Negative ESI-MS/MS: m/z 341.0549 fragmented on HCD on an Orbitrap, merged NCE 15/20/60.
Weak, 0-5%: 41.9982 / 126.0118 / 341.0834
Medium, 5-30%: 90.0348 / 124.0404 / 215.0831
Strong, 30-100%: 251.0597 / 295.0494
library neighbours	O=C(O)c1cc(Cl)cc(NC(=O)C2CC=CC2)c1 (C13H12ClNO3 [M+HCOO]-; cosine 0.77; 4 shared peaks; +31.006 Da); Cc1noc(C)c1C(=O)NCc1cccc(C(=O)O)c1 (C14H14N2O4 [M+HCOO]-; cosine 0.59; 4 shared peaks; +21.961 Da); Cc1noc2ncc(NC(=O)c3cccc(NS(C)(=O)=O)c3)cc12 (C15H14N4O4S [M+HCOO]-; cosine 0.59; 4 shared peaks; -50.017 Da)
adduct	[M+HCOO]-
formula	C13H13ClN2O4
smiles	O=C(CNC(=O)C1CC1)Nc1ccc(Cl)c(C(=O)O)c1
